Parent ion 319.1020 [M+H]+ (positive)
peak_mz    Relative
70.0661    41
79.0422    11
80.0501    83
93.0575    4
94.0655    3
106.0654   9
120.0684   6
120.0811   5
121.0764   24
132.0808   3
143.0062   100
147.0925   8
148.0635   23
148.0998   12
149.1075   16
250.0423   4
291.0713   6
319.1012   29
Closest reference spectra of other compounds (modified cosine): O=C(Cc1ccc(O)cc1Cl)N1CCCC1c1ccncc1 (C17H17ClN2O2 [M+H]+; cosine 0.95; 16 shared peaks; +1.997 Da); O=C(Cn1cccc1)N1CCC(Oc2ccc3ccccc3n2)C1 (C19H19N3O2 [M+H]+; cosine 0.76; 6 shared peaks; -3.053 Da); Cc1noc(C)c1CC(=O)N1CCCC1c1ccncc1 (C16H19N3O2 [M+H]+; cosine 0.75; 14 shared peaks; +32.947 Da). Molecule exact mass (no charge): 318.0935. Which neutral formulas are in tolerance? C12H13F3N4O3 (+2.4 ppm), C17H16ClFN2O (+3.8 ppm), C12H25Cl2O3P (+9.1 ppm), C15H10N8O (-9.5 ppm); 64 CHNOPSFCl formulas within 10 ppm. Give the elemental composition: C17H16ClFN2O. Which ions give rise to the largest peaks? 143.0062 C7H5ClF+, 121.0764 C7H9N2+, 70.0661 C4H8N+. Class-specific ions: 70.0661 = pyrrolinium (proline/pyrrolidine immonium). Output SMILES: O=C(Cc1c(F)cccc1Cl)N1CCCC1c1ccncc1. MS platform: Bruker timsTOF Pro 2. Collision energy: 40 eV.
